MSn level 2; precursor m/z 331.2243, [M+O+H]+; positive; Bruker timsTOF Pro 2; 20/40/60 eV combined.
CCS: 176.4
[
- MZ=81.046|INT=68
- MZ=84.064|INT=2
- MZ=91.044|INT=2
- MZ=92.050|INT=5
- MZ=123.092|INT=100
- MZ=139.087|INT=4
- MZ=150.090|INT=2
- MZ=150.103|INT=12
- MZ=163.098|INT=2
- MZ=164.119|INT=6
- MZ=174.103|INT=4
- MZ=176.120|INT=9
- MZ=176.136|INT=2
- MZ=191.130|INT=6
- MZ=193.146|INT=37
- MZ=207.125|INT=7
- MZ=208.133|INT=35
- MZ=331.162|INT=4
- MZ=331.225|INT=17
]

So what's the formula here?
C17H26N6
Fragment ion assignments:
193.146 C10H17N4+, 123.092 C7H11N2+, 81.046 C4H5N2+
Assigned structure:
CC(C)n1cncc1CN1CCCC1c1ccc(N(C)C)nn1
